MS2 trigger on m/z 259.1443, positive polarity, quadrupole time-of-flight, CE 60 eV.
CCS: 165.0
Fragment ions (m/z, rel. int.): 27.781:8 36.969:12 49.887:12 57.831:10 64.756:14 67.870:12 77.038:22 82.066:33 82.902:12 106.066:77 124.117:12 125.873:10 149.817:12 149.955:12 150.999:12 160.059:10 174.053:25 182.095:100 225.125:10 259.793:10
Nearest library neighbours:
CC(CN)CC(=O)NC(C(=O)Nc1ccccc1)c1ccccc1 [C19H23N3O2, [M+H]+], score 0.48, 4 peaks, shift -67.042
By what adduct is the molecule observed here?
[M+H]+
Candidate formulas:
C6H20FN6O2P (+0.3 ppm), C15H18N2O2 (+0.8 ppm), C10H21F3N2S (-2.8 ppm), C12H22ClF3 (+3.1 ppm), C8H15FN8O (+6.7 ppm); 13 CHNOPSFCl formulas within 10 ppm
From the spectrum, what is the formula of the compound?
C15H18N2O2
Parent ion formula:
C15H19N2O2+
Major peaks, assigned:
82.066 C5H8N+, 77.038 C6H5+
Diagnostic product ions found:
77.038 = phenyl
Give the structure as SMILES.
COC(=O)c1ccc2[nH]cc(C3CCNCC3)c2c1
